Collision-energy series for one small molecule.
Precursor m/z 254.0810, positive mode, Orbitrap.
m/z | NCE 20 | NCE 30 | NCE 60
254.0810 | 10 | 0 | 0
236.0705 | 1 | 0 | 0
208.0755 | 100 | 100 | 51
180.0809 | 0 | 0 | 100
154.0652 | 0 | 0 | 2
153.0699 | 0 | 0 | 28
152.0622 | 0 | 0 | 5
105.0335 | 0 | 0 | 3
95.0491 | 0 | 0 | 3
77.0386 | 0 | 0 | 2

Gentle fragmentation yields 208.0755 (C14H10NO+) as the main ion, while stronger fragmentation makes 180.0809 (C13H10N+) the main ion.
ADDUCT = [M+H]+
FRAGMENTS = 208.0755 C14H10NO+; 180.0809 C13H10N+
FORMULA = C15H11NO3
SMILES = C(=O)(O)Cc1cccc2oc(-c3ccccc3)nc12
